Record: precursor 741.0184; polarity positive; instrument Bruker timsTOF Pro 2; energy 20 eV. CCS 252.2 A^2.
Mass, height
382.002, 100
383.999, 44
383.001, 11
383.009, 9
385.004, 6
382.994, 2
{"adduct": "[2M+Na]+", "formula": "C16H10ClN3O3S"}
